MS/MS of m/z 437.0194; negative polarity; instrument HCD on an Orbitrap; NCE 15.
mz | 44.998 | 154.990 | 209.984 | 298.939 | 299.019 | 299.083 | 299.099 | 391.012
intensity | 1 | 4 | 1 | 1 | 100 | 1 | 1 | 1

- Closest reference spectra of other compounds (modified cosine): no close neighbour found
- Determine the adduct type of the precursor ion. [M+HCOO]-
- Monoisotopic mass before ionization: 392.0209
- Formulas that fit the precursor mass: C15H12ClF3N2O3S (+0.7 ppm), C11H11ClFN6O5P (+2.8 ppm), C12H13ClN4O7S (+4.7 ppm); 118 CHNOPSFCl formulas within 5 ppm
- Which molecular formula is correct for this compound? C15H12ClF3N2O3S
- Ontology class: Benzenoids > Benzene and substituted derivatives > Benzoic acids and derivatives
- Output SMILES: O=C(NCCS(=O)(=O)c1ccc(C(F)(F)F)cn1)c1ccc(Cl)cc1
